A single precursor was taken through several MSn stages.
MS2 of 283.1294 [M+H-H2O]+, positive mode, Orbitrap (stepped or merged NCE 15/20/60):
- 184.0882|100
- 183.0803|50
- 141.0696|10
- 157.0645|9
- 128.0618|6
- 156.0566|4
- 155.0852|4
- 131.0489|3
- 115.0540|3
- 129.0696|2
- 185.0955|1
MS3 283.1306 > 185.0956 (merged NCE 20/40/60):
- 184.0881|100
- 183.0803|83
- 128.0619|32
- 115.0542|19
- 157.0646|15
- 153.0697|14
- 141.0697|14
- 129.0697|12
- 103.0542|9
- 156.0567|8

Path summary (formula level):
C14H15N6O+ -(CH2N6)-> C13H13O+
1. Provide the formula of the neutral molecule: C14H16N6O2
2. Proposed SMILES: CC(O)c1ccc(-c2ccc(CNn3nnnc3N)o2)cc1
